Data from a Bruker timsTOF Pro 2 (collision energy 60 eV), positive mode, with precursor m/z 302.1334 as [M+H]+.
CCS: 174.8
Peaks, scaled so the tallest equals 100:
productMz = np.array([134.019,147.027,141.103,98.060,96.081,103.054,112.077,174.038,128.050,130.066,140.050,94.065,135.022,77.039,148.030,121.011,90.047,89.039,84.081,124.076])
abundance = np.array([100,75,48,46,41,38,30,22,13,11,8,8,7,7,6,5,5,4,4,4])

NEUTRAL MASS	301.1249
DIAGNOSTIC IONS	84.081 = tetrahydropyridinium (piperidine type); 77.039 = phenyl
FORMULA	C16H19N3OS
RDBE	9
SMILES	NC(=O)C1CCN(Cc2ncc(-c3ccccc3)s2)CC1
